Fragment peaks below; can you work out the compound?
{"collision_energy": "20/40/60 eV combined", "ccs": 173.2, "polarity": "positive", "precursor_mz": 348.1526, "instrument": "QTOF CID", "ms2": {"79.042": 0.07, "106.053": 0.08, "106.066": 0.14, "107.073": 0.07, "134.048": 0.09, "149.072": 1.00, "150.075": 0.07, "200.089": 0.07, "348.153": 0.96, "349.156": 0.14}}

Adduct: [M+H]+
Formula: C18H19F2N3O2
Groups: urea; benzene ring; pyridine; morpholine; aryl fluoride
Smiles: CC(NC(=O)N1CCOC(c2ccc(F)c(F)c2)C1)c1cccnc1
